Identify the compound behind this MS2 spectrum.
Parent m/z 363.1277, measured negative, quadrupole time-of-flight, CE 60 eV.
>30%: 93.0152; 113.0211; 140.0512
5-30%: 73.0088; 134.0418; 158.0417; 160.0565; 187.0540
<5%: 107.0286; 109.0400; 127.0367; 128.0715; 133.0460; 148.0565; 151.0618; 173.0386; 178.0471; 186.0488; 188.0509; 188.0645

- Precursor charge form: [M-H]-
- Monoisotopic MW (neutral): 364.1347
- Can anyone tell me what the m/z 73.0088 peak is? C6H-
- Proposed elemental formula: C17H18F2N4O3
- Double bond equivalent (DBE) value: 10
- What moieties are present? carboxylic acid; amide; benzene ring; piperidine; aryl fluoride
- Compound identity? 1-{1-[(2,4-difluorophenyl)methyl]-5-methyl-1H-1,2,3-triazole-4-carbonyl}piperidine-3-carboxylic acid
- Annotated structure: Cc1c(C(=O)N2CCCC(C(=O)O)C2)nnn1Cc1ccc(F)cc1F
